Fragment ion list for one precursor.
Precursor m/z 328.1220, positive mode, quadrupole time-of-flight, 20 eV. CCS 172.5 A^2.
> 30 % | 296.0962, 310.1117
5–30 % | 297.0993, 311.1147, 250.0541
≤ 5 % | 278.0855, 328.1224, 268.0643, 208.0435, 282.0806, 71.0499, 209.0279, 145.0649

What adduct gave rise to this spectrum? [M+H]+. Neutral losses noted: H2O (water) to 310.1117; CH4O (methanol) to 296.0962. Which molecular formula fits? C15H21NO5S. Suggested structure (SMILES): OCC(CCOC)NC(=O)C1Cc2cc(C)ccc2S1(=O)=O. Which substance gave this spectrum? N-(1-hydroxy-4-methoxybutan-2-yl)-5-methyl-1,1-dioxo-2,3-dihydro-1lambda6-benzothiophene-2-carboxamide.
